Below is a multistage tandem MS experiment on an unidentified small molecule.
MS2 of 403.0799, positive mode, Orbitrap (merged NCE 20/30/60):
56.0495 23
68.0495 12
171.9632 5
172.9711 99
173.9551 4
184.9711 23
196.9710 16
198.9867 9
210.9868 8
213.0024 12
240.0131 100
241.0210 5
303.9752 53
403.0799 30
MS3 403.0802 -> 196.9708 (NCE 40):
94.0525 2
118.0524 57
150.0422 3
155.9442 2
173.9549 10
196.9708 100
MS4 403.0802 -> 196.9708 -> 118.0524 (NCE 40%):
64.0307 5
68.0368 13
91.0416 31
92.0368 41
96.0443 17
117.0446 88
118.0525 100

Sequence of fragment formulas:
C15H24BrN4O2S+ -(C8H18N2O2S)-> C7H6BrN2+ -(Br)-> C7H6N2+
- Which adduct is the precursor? [M+H]+
- Which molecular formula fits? C15H23BrN4O2S
- Report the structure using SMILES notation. CC1CCN(S(=O)(=O)N2CCN(c3ccc(Br)cn3)CC2)CC1
